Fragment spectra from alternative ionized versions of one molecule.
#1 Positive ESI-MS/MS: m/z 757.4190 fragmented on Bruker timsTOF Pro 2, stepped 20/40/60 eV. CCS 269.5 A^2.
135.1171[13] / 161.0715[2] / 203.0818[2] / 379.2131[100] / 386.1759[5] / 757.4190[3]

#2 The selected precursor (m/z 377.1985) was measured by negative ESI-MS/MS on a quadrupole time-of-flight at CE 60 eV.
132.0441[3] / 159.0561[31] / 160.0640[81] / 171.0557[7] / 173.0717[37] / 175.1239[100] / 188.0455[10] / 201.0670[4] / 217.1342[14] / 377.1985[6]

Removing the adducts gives 378.2059 from 757.4190 as [2M+H]+, 378.2058 from 377.1985 as [M-H]-.
Which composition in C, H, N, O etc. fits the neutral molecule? C22H26N4O2
Main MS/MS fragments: from the [2M+H]+ precursor, 379.2131 C22H27N4O2+, 135.1171 C10H15+
Top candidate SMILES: C1C2CC3CC1CC(c1noc(CCc4c(C)[nH]c(=O)c(C#N)c4C)n1)(C2)C3
